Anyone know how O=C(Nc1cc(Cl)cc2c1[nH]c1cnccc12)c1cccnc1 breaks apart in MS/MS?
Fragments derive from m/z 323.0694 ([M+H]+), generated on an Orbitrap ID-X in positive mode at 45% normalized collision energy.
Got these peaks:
(323.0698, 3) (C17H12ClN4O+)
(305.0593, 100) (C17H10ClN4+)
(219.0322, 26)
(217.0404, 14)
(201.0215, 18) (C11H6ClN2+)
(166.0527, 5) (C11H6N2+)
(106.0286, 8) (C6H4NO+)
(78.0337, 2) (C5H4N+)
